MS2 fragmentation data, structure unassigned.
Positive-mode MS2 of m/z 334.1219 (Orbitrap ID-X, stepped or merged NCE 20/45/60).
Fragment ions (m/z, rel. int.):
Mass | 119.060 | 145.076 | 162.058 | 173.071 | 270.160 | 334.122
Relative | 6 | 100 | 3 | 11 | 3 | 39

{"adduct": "[M+H]+", "neutral_mass": "333.1147", "precursor_ion": "C16H20N3O3S+", "fragments": "270.160 C16H20N3O+; 173.071 C10H9N2O+; 145.076 C9H9N2+; 119.060 C7H7N2+", "formula": "C16H19N3O3S", "rdbe": "9", "groups": "amide; pyridine; pyrrolidine; imidazole", "smiles": "Cc1cccn2cc(CC(=O)N3CC4CS(=O)(=O)CC4C3)nc12"}
